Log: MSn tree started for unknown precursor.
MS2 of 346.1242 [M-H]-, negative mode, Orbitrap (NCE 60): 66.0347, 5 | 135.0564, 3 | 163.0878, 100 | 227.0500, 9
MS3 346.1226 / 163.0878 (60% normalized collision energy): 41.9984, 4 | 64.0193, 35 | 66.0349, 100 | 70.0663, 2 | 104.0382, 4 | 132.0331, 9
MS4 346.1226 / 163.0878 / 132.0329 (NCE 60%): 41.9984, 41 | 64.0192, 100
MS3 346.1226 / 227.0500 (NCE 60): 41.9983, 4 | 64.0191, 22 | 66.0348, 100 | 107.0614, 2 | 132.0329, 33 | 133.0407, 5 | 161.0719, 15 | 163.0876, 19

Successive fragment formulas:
C17H20N3O3S-, minus C8H9NO2S gives C9H11N2O-, minus C2H7 gives C7H4N2O-
Formula: C17H21N3O3S. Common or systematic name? 2-ETHYL-N-(2-ETHYLPHENYL)-1-OXO-1H,2H,3H,4H-PYRROLO[1,2-A]PYRAZINE-7-SULFONAMIDE. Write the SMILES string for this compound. CCc1ccccc1NS(=O)(=O)c1cc2n(c1)CCN(CC)C2=O.
